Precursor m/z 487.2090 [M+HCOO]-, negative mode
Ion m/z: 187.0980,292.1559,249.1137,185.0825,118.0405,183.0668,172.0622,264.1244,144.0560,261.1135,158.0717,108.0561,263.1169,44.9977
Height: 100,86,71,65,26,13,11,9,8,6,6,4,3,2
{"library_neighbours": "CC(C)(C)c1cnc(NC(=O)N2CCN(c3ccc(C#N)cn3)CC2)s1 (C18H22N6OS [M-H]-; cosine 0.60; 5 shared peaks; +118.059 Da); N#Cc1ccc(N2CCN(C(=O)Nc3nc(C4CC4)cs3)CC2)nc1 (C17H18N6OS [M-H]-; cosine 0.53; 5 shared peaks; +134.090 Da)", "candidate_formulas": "C20H26F4N6O (+0.8 ppm), C18H36Cl2N4O4 (-1.3 ppm), C25H26N6O2 (-2.1 ppm), C24H33ClF2O3 (+4.9 ppm); 71 CHNOPSFCl formulas within 5 ppm", "formula": "C25H26N6O2", "precursor_ion": "C26H27N6O4-", "fragments": "158.0717 C9H8N3-; 144.0560 C8H6N3-; 118.0405 C6H4N3-", "groups": "methoxy, urea, benzene ring, pyridine, pyrrolidine", "smiles": "COc1ccc(NC(=O)N2CCC3(C2)Nc2cccnc2N=C3NCc2ccccc2)cc1", "instrument": "Orbitrap ID-X", "collision_energy": "NCE 60"}
